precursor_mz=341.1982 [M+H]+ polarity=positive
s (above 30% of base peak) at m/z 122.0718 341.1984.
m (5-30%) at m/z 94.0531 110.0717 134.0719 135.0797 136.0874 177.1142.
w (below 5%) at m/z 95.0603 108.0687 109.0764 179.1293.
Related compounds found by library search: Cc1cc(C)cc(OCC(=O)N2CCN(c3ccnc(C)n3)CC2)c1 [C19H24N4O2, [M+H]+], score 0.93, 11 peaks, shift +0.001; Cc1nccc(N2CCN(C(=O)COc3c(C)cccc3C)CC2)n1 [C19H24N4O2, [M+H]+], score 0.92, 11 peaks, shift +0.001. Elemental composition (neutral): C19H24N4O2. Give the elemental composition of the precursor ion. C19H25N4O2+. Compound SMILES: c1c(C)ncnc1N1CCN(C(=O)COc2cc(C)cc(C)c2)CC1. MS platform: Bruker timsTOF Pro 2. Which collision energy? stepped 20/40/60 eV. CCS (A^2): 177.4.
